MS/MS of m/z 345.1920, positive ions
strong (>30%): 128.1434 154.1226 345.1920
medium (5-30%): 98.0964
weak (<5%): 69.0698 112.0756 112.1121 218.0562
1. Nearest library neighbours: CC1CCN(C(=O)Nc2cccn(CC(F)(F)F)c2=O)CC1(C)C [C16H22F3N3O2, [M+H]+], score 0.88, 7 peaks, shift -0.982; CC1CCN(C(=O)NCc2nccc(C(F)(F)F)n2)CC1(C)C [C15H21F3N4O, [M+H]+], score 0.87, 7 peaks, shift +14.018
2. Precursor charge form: [M+H]+
3. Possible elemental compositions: C14H29FO8 (+0.2 ppm), C16H26F2N4S (+0.3 ppm), C18H24N4O3 (-0.3 ppm); 22 CHNOPSFCl formulas within 5 ppm
4. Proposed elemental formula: C18H24N4O3
5. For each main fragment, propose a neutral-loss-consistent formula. 154.1226 C9H16NO+; 128.1434 C8H18N+; 98.0964 C6H12N+
6. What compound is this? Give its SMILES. CC1CCN(C(=O)Nc2ccc(C3=NNC(=O)CO3)cc2)CC1(C)C
7. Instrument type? Orbitrap ID-X
8. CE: NCE 20
